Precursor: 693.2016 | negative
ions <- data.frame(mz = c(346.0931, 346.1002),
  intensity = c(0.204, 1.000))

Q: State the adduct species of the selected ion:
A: [2M-H]-
Q: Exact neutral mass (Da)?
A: 347.1052
Q: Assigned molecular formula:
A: C15H17N5O3S
Q: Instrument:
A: Bruker timsTOF Pro 2
Q: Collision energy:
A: 40 eV
Q: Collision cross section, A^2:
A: 247.4
